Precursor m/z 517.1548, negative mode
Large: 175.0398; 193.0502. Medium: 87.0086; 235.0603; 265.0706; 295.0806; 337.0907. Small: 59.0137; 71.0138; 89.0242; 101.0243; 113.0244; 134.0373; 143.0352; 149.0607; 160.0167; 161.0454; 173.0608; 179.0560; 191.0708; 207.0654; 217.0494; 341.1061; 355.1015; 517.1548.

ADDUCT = [M-H]-
NEUTRAL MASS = 518.1636
CANDIDATE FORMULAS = C20H26N10O3S2 (-1.9 ppm), C22H30O14 (-2.9 ppm), C20H29ClF5N4O2P (-3.1 ppm); 249 CHNOPSFCl formulas within 5 ppm
FORMULA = C22H30O14
FRAGMENTS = 235.0603 C12H11O5-, 193.0502 C10H9O4-, 175.0398 C10H7O3-
NP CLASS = Shikimates and Phenylpropanoids; Phenylpropanoids (C6-C3); Cinnamic acids and derivatives
SMILES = COc1cc(C=CC(=O)OCC2OC(OC3(CO)OC(CO)C(O)C3O)C(O)C(O)C2O)ccc1O
NAME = Arillatose B
INSTRUMENT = Orbitrap ID-X
COLLISION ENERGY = NCE 30
